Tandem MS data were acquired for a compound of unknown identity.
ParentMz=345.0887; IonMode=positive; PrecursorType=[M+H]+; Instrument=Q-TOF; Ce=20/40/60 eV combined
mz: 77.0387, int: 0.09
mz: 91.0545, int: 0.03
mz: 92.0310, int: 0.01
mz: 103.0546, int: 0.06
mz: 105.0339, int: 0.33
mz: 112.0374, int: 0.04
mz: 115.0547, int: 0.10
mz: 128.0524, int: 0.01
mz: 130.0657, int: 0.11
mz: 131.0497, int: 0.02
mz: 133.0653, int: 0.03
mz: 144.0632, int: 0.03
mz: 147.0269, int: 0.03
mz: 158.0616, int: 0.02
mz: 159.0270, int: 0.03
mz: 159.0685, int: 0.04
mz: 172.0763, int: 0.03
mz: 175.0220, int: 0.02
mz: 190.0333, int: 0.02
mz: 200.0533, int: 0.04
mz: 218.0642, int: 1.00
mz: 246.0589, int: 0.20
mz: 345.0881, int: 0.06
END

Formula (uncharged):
C15H15F3N2O2S
Structure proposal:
CC(SCc1cc(-c2ccccc2)on1)C(=O)NCC(F)(F)F
What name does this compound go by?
2-{[(5-phenyl-1,2-oxazol-3-yl)methyl]sulfanyl}-N-(2,2,2-trifluoroethyl)propanamide
